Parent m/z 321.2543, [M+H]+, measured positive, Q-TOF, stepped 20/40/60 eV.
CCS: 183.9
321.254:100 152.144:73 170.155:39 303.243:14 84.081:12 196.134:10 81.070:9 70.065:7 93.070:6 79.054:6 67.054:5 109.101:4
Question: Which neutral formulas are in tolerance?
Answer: C12H32N8S (-0.1 ppm), C19H32N2O2 (+2.0 ppm), C14H33ClN6 (+4.7 ppm); 10 CHNOPSFCl formulas within 10 ppm
Question: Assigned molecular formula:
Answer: C19H32N2O2
Question: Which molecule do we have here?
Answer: rac-(3R,4R)-N-({bicyclo[2.2.1]heptan-2-yl}methyl)-3-cyclopentyl-4-hydroxypiperidine-1-carboxamide
Question: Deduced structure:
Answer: O=C(NCC1CC2CCC1C2)N1CCC(O)C(C2CCCC2)C1
